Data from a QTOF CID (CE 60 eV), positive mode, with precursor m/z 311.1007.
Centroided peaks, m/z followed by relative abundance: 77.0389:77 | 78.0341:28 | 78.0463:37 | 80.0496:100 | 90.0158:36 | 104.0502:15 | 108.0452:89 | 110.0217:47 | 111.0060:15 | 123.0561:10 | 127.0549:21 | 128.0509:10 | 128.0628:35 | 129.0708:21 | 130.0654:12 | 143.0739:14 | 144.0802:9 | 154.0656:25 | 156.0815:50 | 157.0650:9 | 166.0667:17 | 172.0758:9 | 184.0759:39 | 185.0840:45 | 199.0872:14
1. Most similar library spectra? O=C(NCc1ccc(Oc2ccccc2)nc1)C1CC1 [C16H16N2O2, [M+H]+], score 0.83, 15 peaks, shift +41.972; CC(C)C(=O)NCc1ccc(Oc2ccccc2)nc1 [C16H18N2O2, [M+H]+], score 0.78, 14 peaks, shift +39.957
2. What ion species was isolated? [M+H]+
3. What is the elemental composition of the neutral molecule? C15H13F3N2O2
4. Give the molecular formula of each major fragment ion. 110.0217 C3H3F3N+, 80.0496 C5H6N+, 77.0389 C6H5+
5. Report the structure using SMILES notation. O=C(CC(F)(F)F)NCc1ccc(Oc2ccccc2)nc1
6. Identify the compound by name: 3,3,3-trifluoro-N-[(6-phenoxypyridin-3-yl)methyl]propanamide
